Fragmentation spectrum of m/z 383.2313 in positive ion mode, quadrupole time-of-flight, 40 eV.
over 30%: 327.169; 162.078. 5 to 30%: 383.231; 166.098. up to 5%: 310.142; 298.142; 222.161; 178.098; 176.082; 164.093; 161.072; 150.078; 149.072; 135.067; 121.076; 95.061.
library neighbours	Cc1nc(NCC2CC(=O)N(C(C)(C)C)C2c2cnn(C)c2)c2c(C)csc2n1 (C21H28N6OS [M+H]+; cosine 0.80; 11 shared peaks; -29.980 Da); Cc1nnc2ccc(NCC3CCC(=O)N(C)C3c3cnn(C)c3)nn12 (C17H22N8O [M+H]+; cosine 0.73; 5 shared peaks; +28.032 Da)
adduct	[M+H]+
formula	C19H26N8O
fragments	327.169 C15H19N8O+, 166.098 C8H12N3O+, 164.093 C7H10N5+, 162.078 C7H8N5+, 121.076 C7H9N2+
neutral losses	C4H8 (butene) to 327.169
smiles	Cc1nnc2ccc(NCC3CC(=O)N(C(C)(C)C)C3c3cnn(C)c3)nn12
